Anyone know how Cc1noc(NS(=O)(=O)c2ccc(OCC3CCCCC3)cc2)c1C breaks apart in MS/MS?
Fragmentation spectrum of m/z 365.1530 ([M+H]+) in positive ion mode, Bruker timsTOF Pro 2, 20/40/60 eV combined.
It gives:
# major [30-100%]
365.154 [C18H25N2O4S+] / 156.996 [C6H5O3S+] / 93.034 [C6H5O+]
# moderate [5-30%]
253.090 [C13H17O3S+] / 109.029 / 141.001 [C6H5O2S+] / 97.102 [C7H13+] / 86.061 / 95.086 [C7H11+] / 121.040
# minor [0-5%]
159.011 [C6H7O3S+] / 95.061 [C5H7N2+]
CCS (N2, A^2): 201.6
